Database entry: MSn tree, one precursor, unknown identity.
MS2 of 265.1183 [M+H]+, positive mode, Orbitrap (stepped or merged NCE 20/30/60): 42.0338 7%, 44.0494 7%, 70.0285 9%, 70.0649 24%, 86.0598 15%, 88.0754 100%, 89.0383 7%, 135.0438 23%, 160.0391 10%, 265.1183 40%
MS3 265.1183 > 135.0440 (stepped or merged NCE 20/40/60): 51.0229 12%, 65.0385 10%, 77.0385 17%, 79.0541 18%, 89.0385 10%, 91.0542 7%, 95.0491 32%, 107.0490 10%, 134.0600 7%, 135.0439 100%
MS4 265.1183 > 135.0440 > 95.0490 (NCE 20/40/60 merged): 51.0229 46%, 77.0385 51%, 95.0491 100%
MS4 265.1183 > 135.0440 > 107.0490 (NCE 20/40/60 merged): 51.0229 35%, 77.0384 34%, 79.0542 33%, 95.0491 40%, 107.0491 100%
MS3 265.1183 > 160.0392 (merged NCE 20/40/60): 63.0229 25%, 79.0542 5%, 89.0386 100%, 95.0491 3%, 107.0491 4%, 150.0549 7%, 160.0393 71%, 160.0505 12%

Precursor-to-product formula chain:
C13H17N2O4+ -(C5H10N2O2)-> C8H7O2+ -(C2O)-> C6H7O+
C13H17N2O4+ -(C5H10N2O2)-> C8H7O2+ -(CO)-> C7H7O+
C13H17N2O4+ -(C4H11NO2)-> C9H6NO2+
1. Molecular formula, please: C13H16N2O4
2. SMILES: O=C(O)c1cccc(CNC(=O)N2CCOCC2)c1
